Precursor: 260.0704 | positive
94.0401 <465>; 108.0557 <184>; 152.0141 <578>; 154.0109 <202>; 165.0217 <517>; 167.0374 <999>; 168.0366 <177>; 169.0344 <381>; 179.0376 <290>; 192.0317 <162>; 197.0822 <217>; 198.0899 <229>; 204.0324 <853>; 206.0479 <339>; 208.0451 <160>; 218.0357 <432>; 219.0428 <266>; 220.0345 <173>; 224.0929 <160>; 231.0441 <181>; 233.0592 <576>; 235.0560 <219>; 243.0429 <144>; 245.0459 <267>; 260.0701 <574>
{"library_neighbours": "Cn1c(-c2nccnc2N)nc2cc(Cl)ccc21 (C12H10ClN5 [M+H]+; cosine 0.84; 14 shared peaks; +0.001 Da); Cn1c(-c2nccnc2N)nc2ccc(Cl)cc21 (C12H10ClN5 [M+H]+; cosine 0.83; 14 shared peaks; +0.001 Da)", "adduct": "[M+H]+", "neutral_mass": "259.0625", "formula": "C12H10ClN5", "fragments": "245.0459 C11H8ClN5+, 167.0374 C8H8ClN2+, 165.0217 C8H6ClN2+, 152.0141 C7H5ClN2+, 94.0401 C4H4N3+", "smiles": "Cn1c(-c2nccnc2N)nc2cccc(Cl)c21", "instrument": "Bruker timsTOF Pro 2", "collision_energy": "40 eV", "ccs": "152.2"}
